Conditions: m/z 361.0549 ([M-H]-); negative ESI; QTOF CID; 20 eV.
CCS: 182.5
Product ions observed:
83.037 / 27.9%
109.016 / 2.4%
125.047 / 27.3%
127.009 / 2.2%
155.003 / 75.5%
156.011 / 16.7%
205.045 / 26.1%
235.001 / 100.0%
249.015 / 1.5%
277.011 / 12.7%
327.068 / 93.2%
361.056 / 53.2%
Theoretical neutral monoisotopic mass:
362.0620
Formula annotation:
C14H14N6O2S2
Functional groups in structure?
amide, thioether, thiophene, pyrimidine
Structure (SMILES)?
O=C(CSCc1nc2sc3c(c2c(=O)[nH]1)CCC3)Nc1nnc[nH]1
